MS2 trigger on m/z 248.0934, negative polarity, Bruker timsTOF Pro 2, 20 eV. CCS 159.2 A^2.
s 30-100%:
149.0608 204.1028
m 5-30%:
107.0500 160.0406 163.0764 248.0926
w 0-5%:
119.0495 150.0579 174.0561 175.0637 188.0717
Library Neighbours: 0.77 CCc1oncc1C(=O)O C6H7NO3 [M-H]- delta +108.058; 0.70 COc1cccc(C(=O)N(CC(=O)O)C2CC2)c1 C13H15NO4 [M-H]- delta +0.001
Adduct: [M-H]-
Candidate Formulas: C13H15NO4 (+2.3 ppm), C8H16ClN5O2 (+5.7 ppm), C7H16N5O3P (+6.4 ppm); 10 CHNOPSFCl formulas within 10 ppm
Formula: C13H15NO4
Groups: carboxylic acid; amide; methoxy; benzene ring
Name: 2-[1-(3-methoxybenzamido)cyclopropyl]acetic acid
Smiles: N(C(=O)c1cccc(OC)c1)C1(CC(=O)O)CC1
